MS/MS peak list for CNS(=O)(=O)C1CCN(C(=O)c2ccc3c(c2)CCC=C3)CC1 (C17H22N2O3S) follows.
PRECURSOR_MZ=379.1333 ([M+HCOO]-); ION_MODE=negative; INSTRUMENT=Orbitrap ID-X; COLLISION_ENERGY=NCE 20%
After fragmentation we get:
44.998 (19), 93.996 (20, CH4NO2S-), 333.128 (100, C17H21N2O3S-)
